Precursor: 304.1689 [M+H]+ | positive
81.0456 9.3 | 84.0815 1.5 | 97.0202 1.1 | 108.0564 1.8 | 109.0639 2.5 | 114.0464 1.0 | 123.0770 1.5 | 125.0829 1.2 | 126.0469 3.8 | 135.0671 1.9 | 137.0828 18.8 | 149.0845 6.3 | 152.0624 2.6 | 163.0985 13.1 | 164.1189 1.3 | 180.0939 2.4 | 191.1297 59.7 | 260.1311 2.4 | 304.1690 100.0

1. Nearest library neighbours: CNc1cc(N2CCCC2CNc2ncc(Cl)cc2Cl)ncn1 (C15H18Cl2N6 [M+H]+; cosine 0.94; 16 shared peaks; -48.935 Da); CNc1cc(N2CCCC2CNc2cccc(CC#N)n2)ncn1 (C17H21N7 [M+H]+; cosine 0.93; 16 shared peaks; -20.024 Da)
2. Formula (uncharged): C14H18FN7
3. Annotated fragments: 191.1297 C10H15N4+; 163.0985 C8H11N4+; 137.0828 C6H9N4+; 126.0469 C5H5FN3+; 81.0456 C4H5N2+
4. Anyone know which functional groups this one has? pyrrolidine, pyrimidine, aryl fluoride
5. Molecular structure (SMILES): N1(c2cc(NC)ncn2)CCCC1CNc1cc(F)ncn1
6. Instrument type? Bruker timsTOF Pro 2
7. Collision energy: stepped 20/40/60 eV
8. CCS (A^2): 168.8
